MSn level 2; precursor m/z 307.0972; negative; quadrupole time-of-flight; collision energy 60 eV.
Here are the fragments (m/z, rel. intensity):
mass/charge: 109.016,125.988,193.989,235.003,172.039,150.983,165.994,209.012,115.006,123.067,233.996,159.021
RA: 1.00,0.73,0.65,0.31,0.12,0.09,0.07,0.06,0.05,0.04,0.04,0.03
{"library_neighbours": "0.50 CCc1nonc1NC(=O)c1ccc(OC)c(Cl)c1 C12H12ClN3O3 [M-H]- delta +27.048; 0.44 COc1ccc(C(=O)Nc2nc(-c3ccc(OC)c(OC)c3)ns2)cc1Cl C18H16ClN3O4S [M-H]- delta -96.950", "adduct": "[M-H]-", "neutral_mass": "308.1040", "candidate_formulas": "C14H17ClN4O2 (+1.5 ppm), C16H17FO5 (-5.0 ppm), C9H17ClF4N4O (+5.8 ppm); 53 CHNOPSFCl formulas within 10 ppm", "formula": "C14H17ClN4O2", "precursor_ion": "C14H16ClN4O2-", "fragments": "235.003 C9H4ClN4O2-; 233.996 C9H3ClN4O2-; 123.067 C5H7N4-; 109.016 C3HN4O-", "smiles": "COc1cc(C(=O)Nc2ncnn2C(C)(C)C)ccc1Cl"}
